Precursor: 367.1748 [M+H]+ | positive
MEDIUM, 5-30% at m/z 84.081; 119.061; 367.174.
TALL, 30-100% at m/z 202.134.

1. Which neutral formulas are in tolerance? C18H21F3N4O (+2.1 ppm), C8H22F4N10S (-2.9 ppm), C10H23ClN10O3 (+8.8 ppm), C19H27ClN2O3 (-9.5 ppm); 68 CHNOPSFCl formulas within 10 ppm
2. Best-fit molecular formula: C18H21F3N4O
3. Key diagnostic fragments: 84.081 = tetrahydropyridinium (piperidine type)
4. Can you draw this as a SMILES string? O=C(NC1CC(C(F)(F)F)C1)N1CCCCC1c1nc2ccccc2[nH]1
5. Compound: 2-(1H-1,3-benzodiazol-2-yl)-N-[3-(trifluoromethyl)cyclobutyl]piperidine-1-carboxamide
6. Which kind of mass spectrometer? Bruker timsTOF Pro 2
7. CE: 20 eV
8. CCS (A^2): 190.6
